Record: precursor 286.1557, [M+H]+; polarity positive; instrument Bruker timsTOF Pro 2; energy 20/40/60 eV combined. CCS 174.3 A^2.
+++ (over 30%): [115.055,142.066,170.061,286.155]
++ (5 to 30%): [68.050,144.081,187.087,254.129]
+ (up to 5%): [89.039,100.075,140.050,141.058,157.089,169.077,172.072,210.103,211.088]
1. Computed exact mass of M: 285.1477
2. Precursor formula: C16H20N3O2+
3. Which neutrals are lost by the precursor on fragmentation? CH4O (methanol) to 254.129
4. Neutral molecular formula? C16H19N3O2
5. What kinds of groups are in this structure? amide; methoxy; secondary amine; benzene ring; pyridine; pyrrolidine
6. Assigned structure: COC1CNCC1NC(=O)c1ccc2nc(C)ccc2c1
